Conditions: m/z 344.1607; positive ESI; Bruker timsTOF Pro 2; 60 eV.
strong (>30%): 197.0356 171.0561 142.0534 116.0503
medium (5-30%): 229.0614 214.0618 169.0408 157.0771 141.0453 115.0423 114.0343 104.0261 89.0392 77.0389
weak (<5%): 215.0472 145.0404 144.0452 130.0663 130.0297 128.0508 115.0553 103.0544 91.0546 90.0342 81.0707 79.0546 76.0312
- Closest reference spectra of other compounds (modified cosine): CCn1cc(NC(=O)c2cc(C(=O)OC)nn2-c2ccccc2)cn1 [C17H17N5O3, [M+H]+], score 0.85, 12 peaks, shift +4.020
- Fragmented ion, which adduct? [M+H]+
- Formula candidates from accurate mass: C10H23ClFN7O3 (-0.2 ppm), C18H21N3O4 (+0.6 ppm), C15H22FN3O5 (-2.7 ppm), C13H27F2N3OS2 (-8.6 ppm); 52 CHNOPSFCl formulas within 10 ppm
- Which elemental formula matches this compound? C18H21N3O4
- Annotated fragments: 197.0356 C11H5N2O2+, 171.0561 C10H7N2O+, 142.0534 C9H6N2+
- Please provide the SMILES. C(=O)(OC)c1cc(C(=O)NC(C)C2CCCO2)n(-c2ccccc2)n1
- Best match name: methyl 5-{[1-(oxolan-2-yl)ethyl]carbamoyl}-1-phenyl-1H-pyrazole-3-carboxylate
